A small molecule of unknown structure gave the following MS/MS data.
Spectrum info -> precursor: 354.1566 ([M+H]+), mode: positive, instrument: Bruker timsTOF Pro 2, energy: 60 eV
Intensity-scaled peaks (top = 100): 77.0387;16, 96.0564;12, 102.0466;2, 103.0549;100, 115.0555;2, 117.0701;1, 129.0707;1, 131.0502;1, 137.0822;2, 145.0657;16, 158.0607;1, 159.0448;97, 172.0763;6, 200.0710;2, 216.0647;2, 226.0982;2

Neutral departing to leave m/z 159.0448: C8H13N5O
Identify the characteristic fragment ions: 77.0387 = phenyl
Give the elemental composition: C18H19N5O3
Structure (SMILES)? CNC(=O)C1Cn2c(C)nnc2CN1C(=O)c1cc2cccc(C)c2o1
